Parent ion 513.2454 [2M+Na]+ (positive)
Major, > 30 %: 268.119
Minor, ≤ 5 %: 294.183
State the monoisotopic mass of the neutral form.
245.1277
Which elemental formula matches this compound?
C12H15N5O
Parent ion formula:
C24H30N10NaO2+
Which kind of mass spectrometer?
Bruker timsTOF Pro 2
Energy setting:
40 eV
CCS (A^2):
212.1
